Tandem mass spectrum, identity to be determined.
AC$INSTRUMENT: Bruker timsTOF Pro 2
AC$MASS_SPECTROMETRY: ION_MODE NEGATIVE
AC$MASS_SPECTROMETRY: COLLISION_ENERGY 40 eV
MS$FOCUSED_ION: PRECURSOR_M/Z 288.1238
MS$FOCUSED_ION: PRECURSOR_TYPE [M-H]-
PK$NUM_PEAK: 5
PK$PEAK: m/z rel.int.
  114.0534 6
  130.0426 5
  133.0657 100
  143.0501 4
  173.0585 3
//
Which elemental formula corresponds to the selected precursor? C16H18NO4-
Which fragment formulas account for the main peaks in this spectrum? 143.0501 C10H7O-; 133.0657 C9H9O-; 130.0426 C9H6O-
Elemental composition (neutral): C16H19NO4
Structure, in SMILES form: O=C(O)C1CCCN1C(=O)COc1ccc2c(c1)CCC2
